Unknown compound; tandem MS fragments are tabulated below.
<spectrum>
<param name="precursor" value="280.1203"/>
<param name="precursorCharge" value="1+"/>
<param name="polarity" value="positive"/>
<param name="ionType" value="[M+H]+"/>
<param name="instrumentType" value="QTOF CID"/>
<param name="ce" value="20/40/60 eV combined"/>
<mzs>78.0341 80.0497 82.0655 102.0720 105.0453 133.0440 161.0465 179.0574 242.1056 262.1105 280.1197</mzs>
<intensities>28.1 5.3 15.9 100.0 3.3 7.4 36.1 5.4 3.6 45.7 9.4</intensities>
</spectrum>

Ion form [M+H]+; neutral M computed as 280.1203 - 1.0073 = 279.1130.
Tolerance 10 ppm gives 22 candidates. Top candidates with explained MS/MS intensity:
C12H14FN5O2 -0.5 ppm, 100%
C12H22FNOS2 +1.2 ppm, 85%
C11H18FNO6 +4.3 ppm, 85%
C10H19FN3O3P -6.4 ppm, 96%
C12H19F2NO2S +9.2 ppm, 94%
Most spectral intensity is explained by C12H14FN5O2; it sits at -0.5 ppm with RDBE 8.
Annotated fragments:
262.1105 C12H13FN5O+, loss of water (H2O)
102.0720 C5H9FN+, loss of C7H6N4O2
82.0655 C5H8N+, loss of C7H7FN4O2
80.0497 C5H6N+, loss of C7H9FN4O2
78.0341 C5H4N+, loss of C7H11FN4O2
Fragmentation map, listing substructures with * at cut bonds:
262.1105 *CC1CC(F)CN1C(=O)c1ccnc2c1nnn2C
102.0720 *CC1CC(F)CN1*
Taken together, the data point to Cn1nnc2c(C(=O)N3CC(F)CC3CO)ccnc21 (C12H14FN5O2).
